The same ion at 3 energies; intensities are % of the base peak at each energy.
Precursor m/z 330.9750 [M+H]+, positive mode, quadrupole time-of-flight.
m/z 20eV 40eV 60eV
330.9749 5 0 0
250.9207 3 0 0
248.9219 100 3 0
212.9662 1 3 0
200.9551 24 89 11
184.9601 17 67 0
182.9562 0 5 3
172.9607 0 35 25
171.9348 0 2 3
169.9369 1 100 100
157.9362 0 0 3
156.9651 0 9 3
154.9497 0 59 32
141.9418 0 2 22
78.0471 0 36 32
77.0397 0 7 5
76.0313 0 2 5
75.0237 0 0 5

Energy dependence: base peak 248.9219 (C7H6BrO3S+) at low CE -> 169.9369 (C6H3BrO+) at high CE.
Q: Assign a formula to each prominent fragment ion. 248.9219 C7H6BrO3S+, 184.9601 C7H6BrO+, 172.9607 C6H6BrO+, 169.9369 C6H3BrO+, 154.9497 C6H4Br+, 141.9418 C5H3Br+, 78.0471 C6H6+
State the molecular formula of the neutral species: C11H11BrN2O3S
Compound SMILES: COc1cc(Br)ccc1S(=O)(=O)n1ccc(C)n1
